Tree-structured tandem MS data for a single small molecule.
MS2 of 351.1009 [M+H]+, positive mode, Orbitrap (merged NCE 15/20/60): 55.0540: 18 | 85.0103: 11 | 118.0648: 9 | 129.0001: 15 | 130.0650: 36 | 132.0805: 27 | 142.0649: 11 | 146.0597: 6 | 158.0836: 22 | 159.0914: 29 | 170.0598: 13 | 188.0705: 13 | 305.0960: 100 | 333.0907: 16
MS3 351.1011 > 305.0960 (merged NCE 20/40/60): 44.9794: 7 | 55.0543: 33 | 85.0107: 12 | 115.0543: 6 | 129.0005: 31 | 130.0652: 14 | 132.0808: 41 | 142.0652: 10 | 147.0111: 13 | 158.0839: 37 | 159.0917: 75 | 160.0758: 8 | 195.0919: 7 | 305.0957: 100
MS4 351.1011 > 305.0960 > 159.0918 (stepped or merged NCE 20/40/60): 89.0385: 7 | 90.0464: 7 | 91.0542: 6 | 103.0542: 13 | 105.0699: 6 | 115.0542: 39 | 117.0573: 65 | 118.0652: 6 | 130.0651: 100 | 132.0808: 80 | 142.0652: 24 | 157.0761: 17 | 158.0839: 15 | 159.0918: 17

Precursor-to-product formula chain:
C16H19N2O5S+ -(CH2O2)-> C15H17N2O3S+ -(C5H6O3S)-> C10H11N2+
Which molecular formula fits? C16H18N2O5S. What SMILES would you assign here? O=C(NC(Cc1c[nH]c2ccccc12)C(=O)O)C1CCS(=O)(=O)C1.
